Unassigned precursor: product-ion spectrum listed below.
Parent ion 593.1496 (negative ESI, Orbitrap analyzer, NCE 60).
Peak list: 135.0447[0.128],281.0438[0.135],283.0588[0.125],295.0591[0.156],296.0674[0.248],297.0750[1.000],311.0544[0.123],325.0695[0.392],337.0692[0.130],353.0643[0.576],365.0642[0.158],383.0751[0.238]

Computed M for [M-H]-: 593.1496 + 1.0073 = 594.1569
Tolerance 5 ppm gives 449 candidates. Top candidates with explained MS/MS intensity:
C35H22F4N2O3 +0.4 ppm, 100%
C24H30N6O8S2 +0.4 ppm, 100%
C28H31FO11S -0.4 ppm, 100%
C24H22N10O9 -0.4 ppm, 100%
C27H30O15 -2.7 ppm, 100%
Tied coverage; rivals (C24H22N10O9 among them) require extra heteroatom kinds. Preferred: C27H30O15, -2.7 ppm, RDBE 13.
Assign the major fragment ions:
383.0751 C20H15O8-, loss of C7H14O7
365.0642 C20H13O7-, loss of C7H16O8
353.0643 C19H13O7-, loss of C8H16O8
325.0695 C18H13O6-, loss of C9H16O9
297.0750 C17H13O5-, loss of C10H16O10
296.0674 C17H12O5-, loss of C10H17O10
295.0591 C17H11O5-, loss of C10H18O10
What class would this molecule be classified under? Isoflavonoid C-glycosides
The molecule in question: Paniculatin (C27H30O15), SMILES O=c1c(-c2ccc(O)cc2)coc2c(C3OC(CO)C(O)C(O)C3O)c(O)c(C3OC(CO)C(O)C(O)C3O)c(O)c12.
